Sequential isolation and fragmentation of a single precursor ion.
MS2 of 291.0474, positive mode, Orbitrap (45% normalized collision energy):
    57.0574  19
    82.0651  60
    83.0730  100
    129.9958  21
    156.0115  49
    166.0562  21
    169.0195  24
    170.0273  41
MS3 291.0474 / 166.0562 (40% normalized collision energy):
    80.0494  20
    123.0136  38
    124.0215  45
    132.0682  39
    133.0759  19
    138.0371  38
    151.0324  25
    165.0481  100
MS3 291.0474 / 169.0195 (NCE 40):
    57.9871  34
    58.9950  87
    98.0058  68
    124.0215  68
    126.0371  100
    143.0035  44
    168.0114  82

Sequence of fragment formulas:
C10H15N2O4S2+, minus C2H5O4S gives C8H10N2S+
C10H15N2O4S2+, minus C3H8NO2S gives C7H7NO2S+
1. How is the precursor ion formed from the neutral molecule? [M+H]+
2. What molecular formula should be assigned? C10H14N2O4S2
3. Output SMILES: CS(=O)(=O)N1CCC(c2ncc(C(=O)O)s2)CC1
4. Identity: 2-(1-methanesulfonylpiperidin-4-yl)-1,3-thiazole-5-carboxylic acid
